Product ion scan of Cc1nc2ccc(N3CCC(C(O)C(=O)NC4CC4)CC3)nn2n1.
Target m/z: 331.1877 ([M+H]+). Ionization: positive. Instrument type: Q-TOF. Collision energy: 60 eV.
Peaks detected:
strong (>30%): 135.067 [C6H7N4+]
medium (5-30%): 94.040 95.048 [C6H7O+] 150.092 [C9H12NO+] 162.077 [C7H8N5+] 216.125 [C11H14N5+] 246.135 [C12H16N5O+]
weak (<5%): 67.029 68.049 [C4H6N+] 82.065 [C5H8N+] 84.080 [C5H10N+] 94.065 [C6H8N+] 107.060 [C6H7N2+] 108.056 110.071 112.076 [C6H10NO+] 119.061 [C7H7N2+] 121.076 [C7H9N2+] 176.107
